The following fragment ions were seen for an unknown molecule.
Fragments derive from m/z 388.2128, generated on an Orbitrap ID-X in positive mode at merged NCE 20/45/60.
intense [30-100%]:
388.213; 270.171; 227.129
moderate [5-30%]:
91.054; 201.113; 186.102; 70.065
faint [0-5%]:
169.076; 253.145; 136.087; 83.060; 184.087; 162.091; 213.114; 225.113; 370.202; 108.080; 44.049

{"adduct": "[M+H]+", "formula": "C23H25N5O", "smiles": "Cc1ccc(Nc2ccc(N3CCN(C(=O)Cc4ccccc4)CC3)nn2)cc1"}
